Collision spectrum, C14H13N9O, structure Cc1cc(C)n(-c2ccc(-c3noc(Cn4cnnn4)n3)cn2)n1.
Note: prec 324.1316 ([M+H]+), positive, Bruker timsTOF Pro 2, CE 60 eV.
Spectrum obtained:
101.039;121, 103.030;587, 104.038;205, 119.025;153, 131.062;195, 133.040;113, 142.053;99, 143.061;139, 155.062;942, 156.069;1000, 157.042;135, 158.072;528, 167.050;145, 168.053;177, 170.073;185, 172.064;197, 182.071;140, 184.076;116, 199.098;720, 215.093;111
CCS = 183.8
